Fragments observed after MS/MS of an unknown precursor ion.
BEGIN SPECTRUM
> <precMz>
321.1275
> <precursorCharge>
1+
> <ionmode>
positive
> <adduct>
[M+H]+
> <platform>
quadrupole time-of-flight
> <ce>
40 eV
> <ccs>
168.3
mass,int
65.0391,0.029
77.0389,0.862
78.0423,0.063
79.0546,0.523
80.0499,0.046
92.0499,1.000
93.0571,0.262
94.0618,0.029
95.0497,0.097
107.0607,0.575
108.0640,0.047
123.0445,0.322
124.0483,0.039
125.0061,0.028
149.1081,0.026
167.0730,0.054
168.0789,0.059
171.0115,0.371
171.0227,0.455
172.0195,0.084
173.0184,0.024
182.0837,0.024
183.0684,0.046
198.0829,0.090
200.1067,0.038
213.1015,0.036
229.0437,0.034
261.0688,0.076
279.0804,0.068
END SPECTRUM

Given [M+H]+, one obtains M = 321.1275 - 1.0073 = 320.1202 Da.
For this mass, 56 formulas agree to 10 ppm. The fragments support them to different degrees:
C13H21FN2O4S -1.2 ppm, 86%
C11H15F3N6O2 -2.0 ppm, 88%
C16H20N2O3S +2.4 ppm, 90%
C11H21ClN6OS +5.0 ppm, 89%
C13H18F2N2O5 +5.8 ppm, 86%
Coverage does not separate C16H20N2O3S from C11H21ClN6OS; the formula is C16H20N2O3S (+2.4 ppm, RDBE 8).
The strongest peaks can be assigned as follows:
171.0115 C7H7O3S+, loss of C9H14N2
107.0607 C6H7N2+, loss of C10H14O3S
92.0499 C6H6N+, loss of C10H15NO3S
79.0546 C6H7+, loss of C10H14N2O3S
77.0389 C6H5+, loss of C10H16N2O3S; phenyl
Candidate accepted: O=S(=O)(c1ccccc1OC)N(Cc1ccccn1)C(C)C, C16H20N2O3S.
